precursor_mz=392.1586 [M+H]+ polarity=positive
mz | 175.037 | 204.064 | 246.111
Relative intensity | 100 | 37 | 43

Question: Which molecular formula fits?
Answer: C20H20F3N3O2
Question: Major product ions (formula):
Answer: 246.111 C12H15F3NO+, 204.064 C9H9F3NO+, 175.037 C8H6F3O+
Question: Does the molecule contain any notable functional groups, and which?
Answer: phenol; tertiary amine; benzene ring; trifluoromethyl
Question: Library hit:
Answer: 3-({[(5-phenyl-1,3,4-oxadiazol-2-yl)methyl](propan-2-yl)amino}methyl)-5-(trifluoromethyl)phenol
Question: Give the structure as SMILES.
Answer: Oc1cc(CN(Cc2nnc(-c3ccccc3)o2)C(C)C)cc(C(F)(F)F)c1
Question: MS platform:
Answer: Bruker timsTOF Pro 2
Question: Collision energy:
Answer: 40 eV
Question: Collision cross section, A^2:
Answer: 194.0
